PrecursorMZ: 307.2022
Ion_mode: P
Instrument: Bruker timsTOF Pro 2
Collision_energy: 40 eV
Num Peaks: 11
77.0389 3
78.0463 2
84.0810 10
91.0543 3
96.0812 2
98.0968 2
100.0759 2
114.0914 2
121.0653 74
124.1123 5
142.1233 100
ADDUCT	[M+H]+
NEUTRAL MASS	306.1943
PRECURSOR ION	C17H27N2O3+
FORMULA	C17H26N2O3
RDBE	6
GROUPS	amide, methoxy, tertiary amine, benzene ring, morpholine
SMILES	COc1ccc(CNC(=O)C(C)N2CC(C)OC(C)C2)cc1
